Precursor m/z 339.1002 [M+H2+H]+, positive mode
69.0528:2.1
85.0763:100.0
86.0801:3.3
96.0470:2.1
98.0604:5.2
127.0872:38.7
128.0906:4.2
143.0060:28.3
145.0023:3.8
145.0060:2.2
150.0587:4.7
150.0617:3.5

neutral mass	336.0755
candidate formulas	C10H23Cl2N2O4P (+0.1 ppm), C16H9FN6O2 (+0.5 ppm), C14H22FO2PS2 (-3.0 ppm), C13H15F3N2O3S (+5.1 ppm), C15H16ClF3O3 (+9.7 ppm); 101 CHNOPSFCl formulas within 10 ppm
formula	C13H15F3N2O3S
fragments	127.0872 C6H11N2O+, 98.0604 C5H8NO+, 85.0763 C4H9N2+
groups	amide, sulfone, primary amine, benzene ring, piperidine, trifluoromethyl
name	1-(4-trifluoromethanesulfonylbenzoyl)piperidin-3-amine
smiles	NC1CCCN(C(=O)c2ccc(S(=O)(=O)C(F)(F)F)cc2)C1
instrument	Bruker timsTOF Pro 2
collision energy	40 eV
ccs	165.0
